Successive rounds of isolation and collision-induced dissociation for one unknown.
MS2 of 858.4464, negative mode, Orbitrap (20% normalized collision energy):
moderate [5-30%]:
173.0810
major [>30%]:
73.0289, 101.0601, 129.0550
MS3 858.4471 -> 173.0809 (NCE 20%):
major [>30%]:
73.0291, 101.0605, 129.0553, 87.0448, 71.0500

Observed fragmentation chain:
C42H68NO17- -(C34H55NO13)-> C8H13O4-
Question: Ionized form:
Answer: [M+HCOO]-
Question: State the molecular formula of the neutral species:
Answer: C41H67NO15
Question: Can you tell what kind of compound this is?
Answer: Organooxygen compounds / Carbohydrates and carbohydrate conjugates
Question: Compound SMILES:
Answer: CCC(=O)OC1CC(=O)OC(C)CC=CC=CC(O)C(C)CC(CC=O)C(OC2OC(C)C(OC3CC(C)(O)C(OC(=O)CC)C(C)O3)C(N(C)C)C2O)C1OC
Question: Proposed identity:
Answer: Midecamycin
